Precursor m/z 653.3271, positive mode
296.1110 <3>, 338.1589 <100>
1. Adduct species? [2M+Na]+
2. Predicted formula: C16H21N5O2
3. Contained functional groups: amide, pyrrolidine, imidazole
4. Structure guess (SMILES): CC(C)c1noc(C23CCCC2CN(C(=O)c2cnc[nH]2)C3)n1
5. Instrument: Bruker timsTOF Pro 2
6. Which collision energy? 20/40/60 eV combined
7. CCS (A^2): 262.3
